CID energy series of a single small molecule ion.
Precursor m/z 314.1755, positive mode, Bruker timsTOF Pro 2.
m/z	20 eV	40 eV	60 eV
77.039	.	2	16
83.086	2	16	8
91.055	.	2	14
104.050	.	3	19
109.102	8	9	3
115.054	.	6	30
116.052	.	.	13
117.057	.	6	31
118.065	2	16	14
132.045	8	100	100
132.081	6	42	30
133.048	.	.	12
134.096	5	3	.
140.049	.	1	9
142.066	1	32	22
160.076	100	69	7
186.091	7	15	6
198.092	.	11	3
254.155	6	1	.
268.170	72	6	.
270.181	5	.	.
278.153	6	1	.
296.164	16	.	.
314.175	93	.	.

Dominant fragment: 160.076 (C10H10NO+) at low energy, 132.045 (C8H6NO+) at high energy.
Adduct	[M+H]+
Fragments	296.164 C19H22NO2+; 268.170 C18H22NO+; 198.092 C13H12NO+; 186.091 C12H12NO+; 160.076 C10H10NO+; 142.066 C10H8N+; 132.081 C9H10N+; 132.045 C8H6NO+
Formula	C19H23NO3
Smiles	CC12CCC(C(=O)N3CCCc4ccccc43)(OC1=O)C2(C)C
